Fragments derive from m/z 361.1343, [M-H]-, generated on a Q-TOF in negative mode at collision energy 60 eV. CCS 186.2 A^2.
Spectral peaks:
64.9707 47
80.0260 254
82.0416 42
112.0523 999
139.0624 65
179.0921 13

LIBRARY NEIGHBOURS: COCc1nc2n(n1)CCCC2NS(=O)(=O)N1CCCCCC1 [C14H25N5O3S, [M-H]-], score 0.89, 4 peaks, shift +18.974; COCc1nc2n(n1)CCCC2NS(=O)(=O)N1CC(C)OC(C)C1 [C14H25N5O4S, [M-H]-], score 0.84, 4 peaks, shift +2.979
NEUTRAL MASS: 362.1413
FORMULA: C17H22N4O3S
FRAGMENTS: 139.0624 C5H7N4O-; 112.0523 C4H6N3O-; 82.0416 C3H4N3-; 80.0260 C3H2N3-; 64.9707 HO2S-
GROUPS: methoxy; sulfonamide; benzene ring
SMILES: COCc1nc2n(n1)CCCC2NS(=O)(=O)C1Cc2ccccc2C1
